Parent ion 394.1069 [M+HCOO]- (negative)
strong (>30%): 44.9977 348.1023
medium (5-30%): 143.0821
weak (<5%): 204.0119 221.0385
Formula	C16H19N3O4S
Fragments	348.1023 C16H18N3O4S-; 204.0119 C10H6NO2S-; 143.0821 C6H11N2O2-
Smiles	Cc1oc(-c2cccs2)nc1CC(=O)N1CCC(O)(C(N)=O)CC1
Instrument	Orbitrap ID-X
Collision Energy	NCE 20
